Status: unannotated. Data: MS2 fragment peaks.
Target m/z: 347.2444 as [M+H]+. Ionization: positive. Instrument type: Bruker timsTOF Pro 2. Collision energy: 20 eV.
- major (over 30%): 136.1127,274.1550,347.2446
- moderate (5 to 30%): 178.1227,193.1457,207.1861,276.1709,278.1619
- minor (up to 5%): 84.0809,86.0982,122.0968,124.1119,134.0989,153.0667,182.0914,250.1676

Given [M+H]+, one obtains M = 347.2444 - 1.0073 = 346.2371 Da.
Formula: C19H30N4O2, +0.7 ppm, RDBE 7 (one of 16 candidates at 10 ppm).
Working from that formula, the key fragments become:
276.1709 C15H22N3O2+, loss of C4H9N
274.1550 C15H20N3O2+, loss of C4H11N
207.1861 C13H23N2+, loss of C6H8N2O2
178.1227 C11H16NO+, loss of C8H15N3O
136.1127 C9H14N+, loss of C10H17N3O2
These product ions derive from Cc1cc(NC(=O)CCN2CCC3(CC2)CC3CN(C)C2CC2)no1, molecular formula C19H30N4O2.
